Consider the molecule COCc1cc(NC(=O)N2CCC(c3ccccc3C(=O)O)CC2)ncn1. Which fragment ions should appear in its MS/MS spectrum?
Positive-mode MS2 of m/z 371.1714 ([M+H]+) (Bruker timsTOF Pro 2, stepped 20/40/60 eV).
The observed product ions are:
107.0244 (26) (C5H3N2O+); 115.0547 (6) (C9H7+); 117.0702 (13) (C9H9+); 128.0625 (22) (C10H8+); 134.0352 (9) (C6H4N3O+); 141.0676 (9); 143.0859 (25) (C11H11+); 145.1013 (7) (C11H13+); 166.0616 (100) (C7H8N3O2+); 171.0808 (14) (C12H11O+); 206.1181 (40) (C12H16NO2+); 371.1718 (69) (C19H23N4O4+)
Ion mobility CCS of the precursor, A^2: 197.8
